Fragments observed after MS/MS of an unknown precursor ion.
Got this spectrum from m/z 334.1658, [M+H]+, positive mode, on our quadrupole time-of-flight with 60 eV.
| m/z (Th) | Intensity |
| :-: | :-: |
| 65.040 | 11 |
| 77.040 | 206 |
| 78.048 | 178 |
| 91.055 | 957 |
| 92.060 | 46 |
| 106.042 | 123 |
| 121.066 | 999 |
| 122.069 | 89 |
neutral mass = 333.1576
precursor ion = C18H24NO5+
fragments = 121.066 C8H9O+; 106.042 C7H6O+; 91.055 C7H7+; 78.048 C6H6+; 77.040 C6H5+
diagnostic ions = 91.055 = benzyl/tropylium, 77.040 = phenyl
formula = C18H23NO5
rdbe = 8
groups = carboxylic acid, amide, methoxy, benzene ring
smiles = COc1cccc(CN(CC2CCCO2)C(=O)C2CC2C(=O)O)c1
name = 2-{[(3-methoxyphenyl)methyl][(oxolan-2-yl)methyl]carbamoyl}cyclopropane-1-carboxylic acid
